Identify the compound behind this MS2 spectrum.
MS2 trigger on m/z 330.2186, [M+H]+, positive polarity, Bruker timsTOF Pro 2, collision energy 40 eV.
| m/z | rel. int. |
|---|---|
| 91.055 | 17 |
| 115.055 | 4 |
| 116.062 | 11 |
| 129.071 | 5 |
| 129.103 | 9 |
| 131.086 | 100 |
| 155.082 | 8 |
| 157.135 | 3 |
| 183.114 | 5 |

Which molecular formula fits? C19H27N3O2. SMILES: O=C(NCc1ccc(C2CC2)cc1)N1CCC(N2CCOCC2)C1.
